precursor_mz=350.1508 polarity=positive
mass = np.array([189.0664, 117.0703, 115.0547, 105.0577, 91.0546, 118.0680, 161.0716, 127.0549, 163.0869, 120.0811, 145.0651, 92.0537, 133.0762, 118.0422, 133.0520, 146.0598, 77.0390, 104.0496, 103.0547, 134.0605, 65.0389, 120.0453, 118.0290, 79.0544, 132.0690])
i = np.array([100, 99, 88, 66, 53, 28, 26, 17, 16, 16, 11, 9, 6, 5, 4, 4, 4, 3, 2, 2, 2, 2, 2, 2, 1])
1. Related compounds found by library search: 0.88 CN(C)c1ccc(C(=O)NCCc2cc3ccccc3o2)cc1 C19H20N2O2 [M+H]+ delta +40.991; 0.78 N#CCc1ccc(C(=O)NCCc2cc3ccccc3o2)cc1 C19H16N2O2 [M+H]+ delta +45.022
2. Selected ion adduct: [M+H]+
3. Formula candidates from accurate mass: C18H24NO4P (-2.2 ppm), C20H19N3O3 (+2.5 ppm), C18H16FN7 (-4.6 ppm); 65 CHNOPSFCl formulas within 10 ppm
4. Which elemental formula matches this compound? C20H19N3O3
5. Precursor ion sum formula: C20H20N3O3+
6. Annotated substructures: amide, urea, benzene ring, furan
7. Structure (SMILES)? O=C(NCCc1cc2ccccc2o1)c1ccc(N2CCNC2=O)cc1
8. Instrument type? Bruker timsTOF Pro 2
9. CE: 60 eV
10. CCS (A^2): 189.1
